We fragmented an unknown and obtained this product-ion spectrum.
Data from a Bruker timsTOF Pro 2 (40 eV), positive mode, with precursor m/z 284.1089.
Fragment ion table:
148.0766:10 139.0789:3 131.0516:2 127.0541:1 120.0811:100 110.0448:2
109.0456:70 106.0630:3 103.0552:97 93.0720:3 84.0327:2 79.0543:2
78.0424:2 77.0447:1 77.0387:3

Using [M+H-H2O]+, the arithmetic 284.1089 + 17.0033 gives 301.1122 Da for M.
Elemental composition C17H16FNO3 (+2.5 ppm, RDBE 10), picked from 39 formulas within 10 ppm.
Peak-by-peak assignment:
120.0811 C8H10N+, loss of C9H5FO2
109.0456 C7H6F+, loss of C10H9NO2; fluorobenzyl
Observed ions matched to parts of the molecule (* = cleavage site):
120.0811 *NCC(*)c1ccccc1
109.0456 *Cc1ccccc1F
The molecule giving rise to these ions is O=C(Cc1ccccc1F)NCC(C(=O)O)c1ccccc1 (C17H16FNO3).
